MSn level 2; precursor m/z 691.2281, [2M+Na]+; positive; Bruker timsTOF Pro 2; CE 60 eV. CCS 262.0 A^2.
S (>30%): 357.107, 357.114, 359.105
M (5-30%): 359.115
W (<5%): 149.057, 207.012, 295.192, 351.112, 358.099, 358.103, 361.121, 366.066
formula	C16H19ClN4O2
